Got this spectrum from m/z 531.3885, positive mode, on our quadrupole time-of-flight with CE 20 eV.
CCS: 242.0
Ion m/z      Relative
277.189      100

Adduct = [2M+Na]+
Formula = C14H26N2O2
